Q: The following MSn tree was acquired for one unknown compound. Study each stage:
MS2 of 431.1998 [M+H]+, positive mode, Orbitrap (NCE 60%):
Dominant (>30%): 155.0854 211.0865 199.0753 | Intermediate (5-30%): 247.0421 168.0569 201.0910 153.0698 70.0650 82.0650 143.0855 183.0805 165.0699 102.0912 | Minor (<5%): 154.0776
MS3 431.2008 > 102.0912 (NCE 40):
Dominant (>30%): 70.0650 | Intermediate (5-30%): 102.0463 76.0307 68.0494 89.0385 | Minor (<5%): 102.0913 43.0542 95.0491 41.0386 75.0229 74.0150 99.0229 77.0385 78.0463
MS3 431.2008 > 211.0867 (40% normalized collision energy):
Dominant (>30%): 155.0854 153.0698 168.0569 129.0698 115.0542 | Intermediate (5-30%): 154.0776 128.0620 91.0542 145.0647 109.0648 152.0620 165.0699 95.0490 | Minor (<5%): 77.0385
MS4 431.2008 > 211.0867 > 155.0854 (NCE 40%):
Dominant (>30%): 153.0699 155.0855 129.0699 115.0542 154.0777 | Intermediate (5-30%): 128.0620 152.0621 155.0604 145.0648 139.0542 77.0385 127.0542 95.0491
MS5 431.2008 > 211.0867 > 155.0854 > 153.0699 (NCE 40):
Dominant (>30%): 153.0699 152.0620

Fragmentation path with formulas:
C23H31N2O4S+ -(C18H19NO3S)-> C5H12NO+
What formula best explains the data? C23H30N2O4S
Structure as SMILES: COC1CCN(C2CCN(S(=O)(=O)c3ccc(Oc4cccc(C)c4)cc3)CC2)C1
